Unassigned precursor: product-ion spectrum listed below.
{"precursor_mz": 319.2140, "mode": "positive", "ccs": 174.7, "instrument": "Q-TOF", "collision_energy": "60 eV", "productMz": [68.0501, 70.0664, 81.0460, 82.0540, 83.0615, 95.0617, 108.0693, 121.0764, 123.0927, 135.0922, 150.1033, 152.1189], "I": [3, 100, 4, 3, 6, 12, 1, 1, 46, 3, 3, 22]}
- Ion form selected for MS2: [M+H]+
- Chemical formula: C17H26N4O2
- What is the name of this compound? 1-{2-[3-(1H-imidazol-2-yl)piperidine-1-carbonyl]pyrrolidin-1-yl}butan-1-one
- Putative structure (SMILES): CCCC(=O)N1CCCC1C(=O)N1CCCC(c2ncc[nH]2)C1
